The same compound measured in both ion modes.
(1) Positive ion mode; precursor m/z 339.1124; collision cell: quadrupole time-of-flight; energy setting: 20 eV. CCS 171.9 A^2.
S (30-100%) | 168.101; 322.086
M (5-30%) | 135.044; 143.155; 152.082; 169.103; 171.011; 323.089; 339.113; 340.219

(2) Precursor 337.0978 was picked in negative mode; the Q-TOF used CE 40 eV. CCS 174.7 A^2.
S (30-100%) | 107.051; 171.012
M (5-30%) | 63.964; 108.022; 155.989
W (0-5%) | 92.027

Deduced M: 338.1051 from 339.1124 as [M+H]+; 338.1051 from 337.0978 as [M-H]-.
{"formula": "C14H18N4O4S", "fragments": "from the [M+H]+ precursor, 322.086 C14H16N3O4S+; 171.011 C7H7O3S+; 152.082 C7H10N3O+", "smiles": "n1[nH]c(C(N)=O)c(NS(=O)(=O)c2ccc(OC)cc2)c1C(C)C"}
